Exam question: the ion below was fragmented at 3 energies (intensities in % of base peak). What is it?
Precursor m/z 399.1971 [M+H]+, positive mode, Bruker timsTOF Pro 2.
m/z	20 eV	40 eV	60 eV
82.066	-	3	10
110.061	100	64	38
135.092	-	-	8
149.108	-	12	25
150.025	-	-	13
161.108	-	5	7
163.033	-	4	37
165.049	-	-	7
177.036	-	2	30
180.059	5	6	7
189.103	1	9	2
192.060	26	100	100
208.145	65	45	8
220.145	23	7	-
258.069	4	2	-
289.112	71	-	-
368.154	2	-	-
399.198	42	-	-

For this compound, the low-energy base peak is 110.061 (C6H8NO+) and the high-energy base peak is 192.060 (C9H10N3S+).
Q: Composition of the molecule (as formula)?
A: C20H26N6OS
Q: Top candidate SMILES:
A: CCc1cc2c(NCC3CC(=O)N(C)C3c3c(C)nn(C)c3C)ncnc2s1
